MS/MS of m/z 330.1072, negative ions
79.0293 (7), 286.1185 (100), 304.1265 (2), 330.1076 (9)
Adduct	[M-H]-
Candidate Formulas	C14H16F3N3O3 (+0.3 ppm), C14H19F2N3O2S (-6.4 ppm), C22H15F2N (-8.4 ppm), C9H23Cl2N7S (+9.7 ppm); 58 CHNOPSFCl formulas within 10 ppm
Formula	C14H16F3N3O3
Fragments	286.1185 C13H15F3N3O-; 79.0293 C4H3N2-
Smiles	O=C(O)c1cnc(C(=O)NC(C2CCCCC2)C(F)(F)F)cn1
Instrument	Bruker timsTOF Pro 2
Collision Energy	stepped 20/40/60 eV
Ccs	182.7
